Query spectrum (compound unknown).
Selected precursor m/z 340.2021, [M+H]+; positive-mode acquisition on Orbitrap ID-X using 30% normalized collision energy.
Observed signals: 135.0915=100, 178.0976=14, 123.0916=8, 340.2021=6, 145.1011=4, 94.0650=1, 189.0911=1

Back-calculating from [M+H]+, 340.2021 - 1.0073 yields a neutral mass of 339.1948 Da.
Mass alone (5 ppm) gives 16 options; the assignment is C20H25N3O2, error +0.4 ppm, RDBE 10.
Going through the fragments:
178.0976 C9H12N3O+, loss of C11H14O
145.1011 C11H13+, loss of C9H13N3O2
135.0915 C8H11N2+, loss of C12H15NO2
123.0916 C7H11N2+, loss of C13H15NO2
Which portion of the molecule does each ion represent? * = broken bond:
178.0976 *C(=O)NCc1cc(C2CC2)nn1C
135.0915 *Cc1cc(C2CC2)nn1C
123.0916 *c1cc(C2CC2)nn1C
Structure: Cn1nc(C2CC2)cc1CNC(=O)C1CCCOC1c1ccccc1 (C20H25N3O2).
